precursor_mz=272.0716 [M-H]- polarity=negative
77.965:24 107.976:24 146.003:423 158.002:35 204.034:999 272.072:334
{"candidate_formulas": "C10H15N3O4S (+2.0 ppm), C13H14F3NS (-3.8 ppm), C10H15F4NOS (-8.0 ppm); 36 CHNOPSFCl formulas within 10 ppm", "formula": "C10H15N3O4S", "fragments": "204.034 C7H10NO4S-, 158.002 C4H4N3O2S-, 146.003 C3H4N3O2S-", "smiles": "O=C(O)C1(CNS(=O)(=O)c2c[nH]cn2)CCCC1", "instrument": "Bruker timsTOF Pro 2", "collision_energy": "20 eV", "ccs": "155.4"}
